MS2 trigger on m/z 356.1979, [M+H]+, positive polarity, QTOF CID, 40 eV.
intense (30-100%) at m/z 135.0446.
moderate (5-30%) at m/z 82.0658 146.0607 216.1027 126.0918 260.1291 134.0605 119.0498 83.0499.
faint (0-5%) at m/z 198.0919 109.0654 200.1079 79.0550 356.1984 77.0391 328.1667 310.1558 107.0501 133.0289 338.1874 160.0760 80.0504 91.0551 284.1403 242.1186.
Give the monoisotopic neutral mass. 355.1896
Q: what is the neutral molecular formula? C20H25N3O3
Detected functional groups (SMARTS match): carboxylic acid; tertiary amine; benzene ring; piperidine
Enter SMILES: O=C(O)c1ccccc1CN1CCC(Cc2nc(C3CCC3)no2)CC1
Known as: 2-({4-[(3-cyclobutyl-1,2,4-oxadiazol-5-yl)methyl]piperidin-1-yl}methyl)benzoic acid
